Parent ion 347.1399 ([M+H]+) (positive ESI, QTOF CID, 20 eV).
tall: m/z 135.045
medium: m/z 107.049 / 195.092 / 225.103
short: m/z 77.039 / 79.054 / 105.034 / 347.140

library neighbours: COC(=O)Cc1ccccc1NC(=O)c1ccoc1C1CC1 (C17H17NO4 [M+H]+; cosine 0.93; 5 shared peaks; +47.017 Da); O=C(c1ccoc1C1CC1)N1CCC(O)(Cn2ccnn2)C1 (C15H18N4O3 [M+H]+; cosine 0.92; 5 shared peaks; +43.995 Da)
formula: C21H18N2O3
fragments: 225.103 C14H13N2O+, 195.092 C13H11N2+, 135.045 C8H7O2+, 107.049 C7H7O+
rdbe: 14
smiles: O=C(Nc1ccccc1NC(=O)c1ccoc1C1CC1)c1ccccc1
